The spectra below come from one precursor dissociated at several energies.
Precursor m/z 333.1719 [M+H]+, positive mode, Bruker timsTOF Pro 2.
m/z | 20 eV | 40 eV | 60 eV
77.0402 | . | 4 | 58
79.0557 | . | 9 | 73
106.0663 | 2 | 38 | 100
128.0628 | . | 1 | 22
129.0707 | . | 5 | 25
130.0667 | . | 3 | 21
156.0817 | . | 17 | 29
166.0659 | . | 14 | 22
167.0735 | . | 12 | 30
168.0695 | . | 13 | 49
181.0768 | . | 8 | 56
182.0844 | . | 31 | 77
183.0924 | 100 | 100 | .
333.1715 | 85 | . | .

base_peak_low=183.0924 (C12H11N2+); base_peak_high=106.0663 (C7H8N+)
Fragments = 183.0924 C12H11N2+, 182.0844 C12H10N2+, 181.0768 C12H9N2+, 168.0695 C11H8N2+, 167.0735 C12H9N+, 166.0659 C12H8N+, 156.0817 C11H10N+, 106.0663 C7H8N+
Formula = C20H20N4O
Smiles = CCc1cccc(C(=O)N2CCc3c(cnn3-c3ccccc3)C2)n1
